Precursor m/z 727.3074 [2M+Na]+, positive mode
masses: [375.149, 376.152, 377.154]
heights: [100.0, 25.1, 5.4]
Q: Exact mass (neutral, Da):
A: 352.1587
Q: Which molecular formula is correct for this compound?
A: C21H21FN2O2
Q: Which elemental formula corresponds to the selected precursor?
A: C42H42F2N4NaO4+
Q: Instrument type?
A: Bruker timsTOF Pro 2
Q: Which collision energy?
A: 40 eV
Q: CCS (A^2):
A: 261.4
